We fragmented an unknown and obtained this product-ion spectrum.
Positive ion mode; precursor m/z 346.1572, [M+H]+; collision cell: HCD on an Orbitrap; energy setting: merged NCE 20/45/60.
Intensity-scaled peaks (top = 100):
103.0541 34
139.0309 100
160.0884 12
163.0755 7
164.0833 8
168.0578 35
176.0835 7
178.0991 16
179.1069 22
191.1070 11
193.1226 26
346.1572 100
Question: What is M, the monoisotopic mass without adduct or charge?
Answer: 345.1496
Question: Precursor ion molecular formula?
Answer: C20H25ClNO2+
Question: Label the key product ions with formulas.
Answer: 193.1226 C12H17O2+, 179.1069 C11H15O2+, 168.0578 C9H11ClN+, 139.0309 C8H8Cl+, 103.0541 C8H7+
Question: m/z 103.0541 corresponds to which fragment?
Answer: C8H7+
Question: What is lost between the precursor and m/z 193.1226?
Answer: C8H8ClN
Question: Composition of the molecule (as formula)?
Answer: C20H24ClNO2
Question: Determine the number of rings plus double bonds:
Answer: 9
Question: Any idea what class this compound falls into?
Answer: Tetrahydroisoquinolines
Question: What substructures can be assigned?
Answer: methoxy; tertiary amine; benzene ring; aryl chloride
Question: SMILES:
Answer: COc1cc2c(cc1OC)C(C)N(CCc1ccc(Cl)cc1)CC2
Question: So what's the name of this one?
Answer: 2-[2-(4-chlorophenyl)ethyl]-6,7-dimethoxy-1-methyl-1,2,3,4-tetrahydroisoquinoline
